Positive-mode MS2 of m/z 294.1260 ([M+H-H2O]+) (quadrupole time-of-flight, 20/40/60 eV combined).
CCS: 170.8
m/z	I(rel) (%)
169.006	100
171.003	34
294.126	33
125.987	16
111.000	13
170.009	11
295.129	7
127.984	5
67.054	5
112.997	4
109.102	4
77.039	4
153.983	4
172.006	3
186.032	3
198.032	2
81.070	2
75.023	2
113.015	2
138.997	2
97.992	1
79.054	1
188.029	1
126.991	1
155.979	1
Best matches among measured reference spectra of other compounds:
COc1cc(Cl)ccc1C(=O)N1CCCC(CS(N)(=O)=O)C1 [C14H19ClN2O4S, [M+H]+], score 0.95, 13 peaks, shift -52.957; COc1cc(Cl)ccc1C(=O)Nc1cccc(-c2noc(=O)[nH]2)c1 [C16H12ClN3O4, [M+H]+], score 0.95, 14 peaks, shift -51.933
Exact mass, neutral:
311.1288
Empirical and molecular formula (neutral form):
C16H22ClNO3
Write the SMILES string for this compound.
COc1cc(Cl)ccc1C(=O)NCC1(O)CCCCCC1
